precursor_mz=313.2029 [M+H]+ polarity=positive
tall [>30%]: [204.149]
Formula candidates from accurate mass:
C10H26ClFN8 (+1.0 ppm), C18H24N4O (+2.0 ppm), C16H29N2O2P (-3.3 ppm), C18H32S2 (+3.5 ppm); 10 CHNOPSFCl formulas within 5 ppm
So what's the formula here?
C18H24N4O
What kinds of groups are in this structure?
pyridine; piperidine; pyrimidine
Please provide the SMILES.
c1cc(OCC2CCN(c3ncnc(C)c3C)CC2)cc(C)n1
MS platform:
Orbitrap ID-X
Collision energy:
NCE 20
